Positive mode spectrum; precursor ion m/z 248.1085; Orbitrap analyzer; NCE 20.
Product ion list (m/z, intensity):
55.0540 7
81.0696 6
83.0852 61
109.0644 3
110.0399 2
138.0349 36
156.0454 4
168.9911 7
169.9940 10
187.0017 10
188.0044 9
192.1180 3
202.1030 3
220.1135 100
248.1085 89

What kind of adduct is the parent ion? [M+H-H2O]+. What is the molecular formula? C14H16FNO3. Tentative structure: O=C(O)C1CCCCC1C(=O)Nc1ccccc1F.
